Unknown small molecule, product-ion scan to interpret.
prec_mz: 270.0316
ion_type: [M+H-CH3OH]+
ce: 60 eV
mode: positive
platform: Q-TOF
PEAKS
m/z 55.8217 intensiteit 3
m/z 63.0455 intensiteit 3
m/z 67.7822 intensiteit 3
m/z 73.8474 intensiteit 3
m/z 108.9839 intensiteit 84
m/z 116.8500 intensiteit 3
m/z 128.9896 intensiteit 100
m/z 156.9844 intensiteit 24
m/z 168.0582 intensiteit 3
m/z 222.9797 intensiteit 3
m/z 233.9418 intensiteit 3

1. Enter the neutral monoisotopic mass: 301.0517
2. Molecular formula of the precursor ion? C12H10ClFNO3+
3. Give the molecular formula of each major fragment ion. 128.9896 C6H3ClF+; 108.9839 C6H2Cl+
4. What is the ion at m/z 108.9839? C6H2Cl+
5. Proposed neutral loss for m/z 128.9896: C6H7NO3
6. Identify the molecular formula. C13H13ClFNO4
7. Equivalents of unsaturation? 7
8. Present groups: ester, amide, alcohol, methoxy, benzene ring, aryl fluoride, aryl chloride
9. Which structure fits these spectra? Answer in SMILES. O=C(NC1(C(=O)OC)CC(O)C1)c1cccc(Cl)c1F
